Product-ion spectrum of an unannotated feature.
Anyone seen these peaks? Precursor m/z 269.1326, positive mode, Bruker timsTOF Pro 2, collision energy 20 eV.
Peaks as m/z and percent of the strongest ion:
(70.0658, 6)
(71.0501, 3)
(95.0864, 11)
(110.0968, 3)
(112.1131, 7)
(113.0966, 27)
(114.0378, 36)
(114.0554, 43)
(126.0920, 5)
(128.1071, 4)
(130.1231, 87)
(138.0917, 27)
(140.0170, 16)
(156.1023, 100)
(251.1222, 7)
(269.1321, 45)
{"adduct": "[M+H]+", "formula": "C13H20N2O2S", "smiles": "Cc1cscc1NC(=O)N1CCCC1CCCO"}
